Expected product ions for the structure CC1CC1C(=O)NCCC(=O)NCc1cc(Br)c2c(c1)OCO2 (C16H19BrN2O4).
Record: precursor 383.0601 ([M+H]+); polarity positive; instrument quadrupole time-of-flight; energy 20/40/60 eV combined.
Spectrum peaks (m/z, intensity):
78.0466 96 C6H6+
83.0493 515 C5H7O+
112.0757 87 C6H10NO+
154.0867 765 C8H12NO2+
154.9495 44 C6H4Br+
212.9551 999 C8H6BrO2+
383.0600 83 C16H20BrN2O4+
Ion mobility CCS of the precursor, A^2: 188.8
